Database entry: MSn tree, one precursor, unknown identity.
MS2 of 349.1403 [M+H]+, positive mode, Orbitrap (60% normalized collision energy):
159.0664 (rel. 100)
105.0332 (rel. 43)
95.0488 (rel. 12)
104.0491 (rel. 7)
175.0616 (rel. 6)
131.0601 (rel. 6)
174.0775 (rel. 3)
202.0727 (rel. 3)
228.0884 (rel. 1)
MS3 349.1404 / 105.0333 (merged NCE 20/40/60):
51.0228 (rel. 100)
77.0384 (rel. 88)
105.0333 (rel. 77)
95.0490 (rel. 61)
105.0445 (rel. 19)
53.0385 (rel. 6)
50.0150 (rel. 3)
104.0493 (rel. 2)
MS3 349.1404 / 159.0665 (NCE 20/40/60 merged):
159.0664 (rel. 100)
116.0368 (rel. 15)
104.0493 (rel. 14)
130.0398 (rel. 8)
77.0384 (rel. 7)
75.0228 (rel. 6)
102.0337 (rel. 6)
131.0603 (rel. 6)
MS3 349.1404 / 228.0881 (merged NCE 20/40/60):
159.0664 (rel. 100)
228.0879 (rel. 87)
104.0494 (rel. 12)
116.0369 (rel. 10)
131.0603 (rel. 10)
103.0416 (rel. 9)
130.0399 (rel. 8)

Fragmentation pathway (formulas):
C18H17N6O2+, minus C11H12N6O gives C7H5O+
C18H17N6O2+, minus C7H7NO gives C11H10N5O+
Question: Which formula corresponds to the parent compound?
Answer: C18H16N6O2
Question: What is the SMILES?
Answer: c1c(-c2noc(C(C)NC(=O)c3ccccc3)n2)ccc2c1nnn2C
Question: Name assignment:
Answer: N-{1-[3-(1-methyl-1H-1,2,3-benzotriazol-5-yl)-1,2,4-oxadiazol-5-yl]ethyl}benzamide
